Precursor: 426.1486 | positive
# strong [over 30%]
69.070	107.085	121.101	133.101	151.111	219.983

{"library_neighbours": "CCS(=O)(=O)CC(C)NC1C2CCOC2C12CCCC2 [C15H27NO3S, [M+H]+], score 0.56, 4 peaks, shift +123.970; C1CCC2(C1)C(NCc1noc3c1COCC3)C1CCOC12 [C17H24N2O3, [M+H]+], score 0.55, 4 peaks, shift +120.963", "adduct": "[M+H]+", "formula": "C21H28ClNO4S", "precursor_ion": "C21H29ClNO4S+", "fragments": "219.983 C7H7ClNO3S+, 151.111 C10H15O+, 133.101 C10H13+, 121.101 C9H13+, 107.085 C8H11+, 69.070 C5H9+", "smiles": "O=S(=O)(c1cc(Cl)ccc1OCC1CCC1)N1CC2(CCOCC2)C1C1CC1", "instrument": "Orbitrap ID-X", "collision_energy": "NCE 20%"}
